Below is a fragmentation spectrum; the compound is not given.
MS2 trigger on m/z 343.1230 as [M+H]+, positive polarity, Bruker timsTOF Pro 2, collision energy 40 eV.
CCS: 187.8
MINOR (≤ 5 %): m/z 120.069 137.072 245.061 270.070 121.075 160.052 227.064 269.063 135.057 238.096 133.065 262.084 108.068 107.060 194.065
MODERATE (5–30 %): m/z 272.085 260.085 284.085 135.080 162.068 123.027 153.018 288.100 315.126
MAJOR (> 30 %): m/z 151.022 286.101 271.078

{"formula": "C17H18N4O2S", "smiles": "CSc1ccccc1C(=O)Nc1ccc(N2CCNC(=O)C2)nc1", "name": "2-(methylsulfanyl)-N-[6-(3-oxopiperazin-1-yl)pyridin-3-yl]benzamide"}
